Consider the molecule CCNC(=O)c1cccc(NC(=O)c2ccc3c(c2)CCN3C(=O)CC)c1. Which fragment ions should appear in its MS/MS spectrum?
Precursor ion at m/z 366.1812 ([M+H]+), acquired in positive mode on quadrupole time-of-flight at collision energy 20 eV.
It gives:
146.061,3
202.087,5
265.098,20
310.156,66
321.124,100
366.182,14
